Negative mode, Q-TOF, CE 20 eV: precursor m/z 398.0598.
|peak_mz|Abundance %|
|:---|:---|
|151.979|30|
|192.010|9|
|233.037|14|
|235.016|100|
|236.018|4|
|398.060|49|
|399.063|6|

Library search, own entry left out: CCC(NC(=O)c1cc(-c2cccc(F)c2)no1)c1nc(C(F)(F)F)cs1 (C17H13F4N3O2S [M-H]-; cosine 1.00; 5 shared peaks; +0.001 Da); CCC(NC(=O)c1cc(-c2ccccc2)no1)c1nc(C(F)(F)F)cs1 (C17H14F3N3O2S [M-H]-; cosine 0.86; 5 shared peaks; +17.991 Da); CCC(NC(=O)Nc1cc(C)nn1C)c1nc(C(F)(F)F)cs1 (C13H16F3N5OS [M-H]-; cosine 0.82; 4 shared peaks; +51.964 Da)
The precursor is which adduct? [M-H]-
Suggest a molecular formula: C17H13F4N3O2S
Which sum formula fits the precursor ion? C17H12F4N3O2S-
Ring/double-bond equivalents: 11
Structure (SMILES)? CCC(NC(=O)c1cc(-c2ccccc2F)no1)c1nc(C(F)(F)F)cs1
